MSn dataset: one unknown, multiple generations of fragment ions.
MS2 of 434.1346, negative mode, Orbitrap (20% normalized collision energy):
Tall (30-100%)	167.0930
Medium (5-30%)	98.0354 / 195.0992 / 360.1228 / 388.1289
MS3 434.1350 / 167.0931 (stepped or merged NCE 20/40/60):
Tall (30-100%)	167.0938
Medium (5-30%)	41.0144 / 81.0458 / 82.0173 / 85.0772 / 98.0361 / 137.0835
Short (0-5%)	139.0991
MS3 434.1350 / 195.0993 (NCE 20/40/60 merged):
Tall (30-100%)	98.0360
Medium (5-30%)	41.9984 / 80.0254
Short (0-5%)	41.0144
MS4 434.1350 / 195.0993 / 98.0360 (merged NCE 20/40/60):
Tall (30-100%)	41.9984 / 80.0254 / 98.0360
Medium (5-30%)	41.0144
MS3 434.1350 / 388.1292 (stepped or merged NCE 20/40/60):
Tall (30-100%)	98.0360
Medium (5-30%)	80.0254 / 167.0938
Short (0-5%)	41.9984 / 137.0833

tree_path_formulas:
C18H21ClN7O4-, minus C11H10ClN3O3 gives C7H11N4O-
C18H21ClN7O4-, minus C11H10ClNO3 gives C7H11N6O-
C18H21ClN7O4-, minus CH2O2 gives C17H19ClN7O2-
1. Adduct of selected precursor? [M+HCOO]-
2. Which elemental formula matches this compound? C17H20ClN7O2
3. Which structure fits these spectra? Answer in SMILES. O=C(NC1CCc2c(Cl)cccc21)N1CCN(C(=O)Cn2cnnn2)CC1
